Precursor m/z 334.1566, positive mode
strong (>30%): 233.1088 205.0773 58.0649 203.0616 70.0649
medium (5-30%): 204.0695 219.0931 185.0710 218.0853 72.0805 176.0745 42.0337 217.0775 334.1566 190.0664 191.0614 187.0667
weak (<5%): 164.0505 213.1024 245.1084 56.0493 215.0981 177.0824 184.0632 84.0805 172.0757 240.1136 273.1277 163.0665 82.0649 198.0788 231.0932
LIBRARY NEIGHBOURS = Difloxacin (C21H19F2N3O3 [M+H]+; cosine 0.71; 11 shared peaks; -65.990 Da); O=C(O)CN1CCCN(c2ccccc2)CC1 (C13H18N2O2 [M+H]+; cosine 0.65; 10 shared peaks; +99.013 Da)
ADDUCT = [M+H]+
FORMULA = C17H20FN3O3
CLASS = Quinolines and derivatives / Quinoline carboxylic acids
GROUPS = carboxylic acid; tertiary amine; aniline nitrogen; benzene ring; pyridine; piperazine; aryl fluoride
SMILES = CCn1cc(C(=O)O)c(=O)c2cc(F)c(N3CCN(C)CC3)cc21
NAME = Pefloxacin
INSTRUMENT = Orbitrap ID-X
COLLISION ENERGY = NCE 60%
